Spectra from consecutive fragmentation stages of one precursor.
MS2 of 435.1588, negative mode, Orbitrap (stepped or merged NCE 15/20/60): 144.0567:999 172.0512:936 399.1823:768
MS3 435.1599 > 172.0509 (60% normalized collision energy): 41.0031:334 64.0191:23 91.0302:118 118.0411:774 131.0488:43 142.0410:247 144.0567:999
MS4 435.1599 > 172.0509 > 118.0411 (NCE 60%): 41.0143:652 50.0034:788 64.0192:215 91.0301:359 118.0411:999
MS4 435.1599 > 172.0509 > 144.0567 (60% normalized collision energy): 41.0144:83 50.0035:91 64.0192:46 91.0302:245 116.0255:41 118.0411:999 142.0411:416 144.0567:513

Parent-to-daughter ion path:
C24H24ClN4O2- -(C15H18ClNO)-> C9H6N3O- -(C3H2O)-> C6H4N3-
C24H24ClN4O2- -(C15H18ClNO)-> C9H6N3O- -(CO)-> C8H6N3-
adduct: [M+Cl]-
formula: C24H24N4O2
smiles: O=C(CCc1nc2ncccc2[nH]1)N(Cc1ccccc1)CC(O)c1ccccc1
